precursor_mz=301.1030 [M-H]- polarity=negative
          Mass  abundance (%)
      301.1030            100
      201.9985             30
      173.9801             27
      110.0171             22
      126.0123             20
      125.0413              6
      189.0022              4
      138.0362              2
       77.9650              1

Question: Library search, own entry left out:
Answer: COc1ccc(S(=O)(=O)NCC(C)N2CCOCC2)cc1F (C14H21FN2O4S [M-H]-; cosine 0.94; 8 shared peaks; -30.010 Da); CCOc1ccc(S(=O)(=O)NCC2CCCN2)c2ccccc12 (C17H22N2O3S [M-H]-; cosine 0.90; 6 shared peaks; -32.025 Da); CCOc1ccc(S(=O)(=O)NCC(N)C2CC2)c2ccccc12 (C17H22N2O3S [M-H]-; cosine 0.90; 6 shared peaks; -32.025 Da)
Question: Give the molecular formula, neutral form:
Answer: C13H19FN2O3S
Question: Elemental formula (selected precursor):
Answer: C13H18FN2O3S-
Question: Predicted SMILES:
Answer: Fc1cc(S(=O)(=O)NCC2CCCCN2)ccc1OC
Question: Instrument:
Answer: Bruker timsTOF Pro 2
Question: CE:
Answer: 20/40/60 eV combined
Question: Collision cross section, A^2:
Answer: 172.0
